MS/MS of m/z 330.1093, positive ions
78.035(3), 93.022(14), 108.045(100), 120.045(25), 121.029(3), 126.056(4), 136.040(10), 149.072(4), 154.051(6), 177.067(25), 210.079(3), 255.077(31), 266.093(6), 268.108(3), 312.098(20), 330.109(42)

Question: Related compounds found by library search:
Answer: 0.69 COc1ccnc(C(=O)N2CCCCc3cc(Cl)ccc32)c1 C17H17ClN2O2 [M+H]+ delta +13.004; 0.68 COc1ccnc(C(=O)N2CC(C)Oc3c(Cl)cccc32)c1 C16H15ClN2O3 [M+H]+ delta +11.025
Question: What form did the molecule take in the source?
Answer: [M+H]+
Question: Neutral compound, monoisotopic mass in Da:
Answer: 329.1012
Question: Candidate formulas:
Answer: C16H15N3O5 (+2.6 ppm), C12H19F3NO4P (+5.0 ppm), C16H18ClF2NO2 (+7.9 ppm); 59 CHNOPSFCl formulas within 10 ppm
Question: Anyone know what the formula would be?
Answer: C16H15N3O5
Question: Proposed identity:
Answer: 2-{[4-(4-methoxypyridine-2-amido)phenyl]formamido}acetic acid
Question: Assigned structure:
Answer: COc1ccnc(C(=O)Nc2ccc(C(=O)NCC(=O)O)cc2)c1
Question: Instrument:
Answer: Bruker timsTOF Pro 2
Question: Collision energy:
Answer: stepped 20/40/60 eV
Question: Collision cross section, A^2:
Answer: 184.6
